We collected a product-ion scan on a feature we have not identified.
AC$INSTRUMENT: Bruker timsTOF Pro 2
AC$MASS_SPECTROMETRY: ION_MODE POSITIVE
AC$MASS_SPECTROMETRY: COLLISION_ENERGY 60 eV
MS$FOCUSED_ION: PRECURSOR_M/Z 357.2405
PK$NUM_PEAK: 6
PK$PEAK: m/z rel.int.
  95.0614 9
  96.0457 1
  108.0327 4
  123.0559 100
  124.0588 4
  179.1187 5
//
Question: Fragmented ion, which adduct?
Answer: [M+H]+
Question: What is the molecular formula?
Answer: C19H28N6O
Question: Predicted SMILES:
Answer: CCc1c(C(=O)N2CCCC(c3ccnc(N)n3)C2)cnn1CC(C)C
Question: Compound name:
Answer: 4-{1-[5-ethyl-1-(2-methylpropyl)-1H-pyrazole-4-carbonyl]piperidin-3-yl}pyrimidin-2-amine
